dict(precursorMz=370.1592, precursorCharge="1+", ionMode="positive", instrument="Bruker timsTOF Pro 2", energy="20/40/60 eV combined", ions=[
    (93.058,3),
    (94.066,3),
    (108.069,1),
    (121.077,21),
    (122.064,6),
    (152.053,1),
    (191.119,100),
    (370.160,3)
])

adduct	[M+H]+
formula	C20H23N3O2S
groups	amide, aniline nitrogen, thioether, benzene ring
smiles	CC(C)C(=O)Nc1ccc(NCC(=O)N2CCSc3ccccc32)cc1
